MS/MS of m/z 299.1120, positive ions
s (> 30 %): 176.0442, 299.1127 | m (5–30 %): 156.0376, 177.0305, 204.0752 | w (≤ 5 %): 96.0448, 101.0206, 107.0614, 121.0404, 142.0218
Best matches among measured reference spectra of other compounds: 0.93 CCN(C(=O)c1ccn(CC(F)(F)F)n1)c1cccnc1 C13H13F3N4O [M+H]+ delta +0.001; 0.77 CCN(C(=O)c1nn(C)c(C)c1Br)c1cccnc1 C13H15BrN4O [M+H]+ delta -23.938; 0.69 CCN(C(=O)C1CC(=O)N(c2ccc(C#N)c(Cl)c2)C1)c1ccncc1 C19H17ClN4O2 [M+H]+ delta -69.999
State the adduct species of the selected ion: [M+H]+
Elemental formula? C13H13F3N4O
Assign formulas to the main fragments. 204.0752 C8H9F3N3+; 176.0442 C6H5F3N3+
Tentative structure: CCN(C(=O)c1cc(C(F)(F)F)n(C)n1)c1cccnc1
Which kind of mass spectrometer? Bruker timsTOF Pro 2
Collision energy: stepped 20/40/60 eV
CCS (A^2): 166.9
